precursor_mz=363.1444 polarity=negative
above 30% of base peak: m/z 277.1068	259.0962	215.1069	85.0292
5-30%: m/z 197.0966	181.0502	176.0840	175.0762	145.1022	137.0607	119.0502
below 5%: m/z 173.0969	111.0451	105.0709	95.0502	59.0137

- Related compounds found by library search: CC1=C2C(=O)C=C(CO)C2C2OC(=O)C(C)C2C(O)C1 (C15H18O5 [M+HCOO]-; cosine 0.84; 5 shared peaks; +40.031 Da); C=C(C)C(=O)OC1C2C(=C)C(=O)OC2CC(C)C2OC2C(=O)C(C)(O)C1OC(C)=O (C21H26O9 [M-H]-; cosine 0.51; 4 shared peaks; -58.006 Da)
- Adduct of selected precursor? [M-H]-
- Deduce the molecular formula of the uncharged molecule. C19H24O7
- Major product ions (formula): 259.0962 C15H15O4-, 215.1069 C14H15O2-, 85.0292 C4H5O2-
- Class-specific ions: 59.0137 = acetate or sugar cross-ring ion
- State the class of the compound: Lipids and lipid-like molecules > Prenol lipids > Terpene lactones
- Propose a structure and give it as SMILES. C=C(C)C(=O)OC1CC(C)(O)C(=O)CC(O)C(C)=CC2OC(=O)C(=C)C21
- Which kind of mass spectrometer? Orbitrap ID-X, MSn scans merged into one pseudo-MS2
- CE: NCE 15/20/40/60 merged
